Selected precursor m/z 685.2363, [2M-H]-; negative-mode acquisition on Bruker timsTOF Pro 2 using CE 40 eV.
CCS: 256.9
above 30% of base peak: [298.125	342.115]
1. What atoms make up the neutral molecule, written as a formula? C19H18FNO4
2. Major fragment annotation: 342.115 C19H17FNO4-, 298.125 C18H17FNO2-
3. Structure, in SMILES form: Cc1cc(CNC(=O)C2(C(=O)O)CC2)ccc1Oc1ccc(F)cc1
4. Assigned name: 1-({[4-(4-fluorophenoxy)-3-methylphenyl]methyl}carbamoyl)cyclopropane-1-carboxylic acid
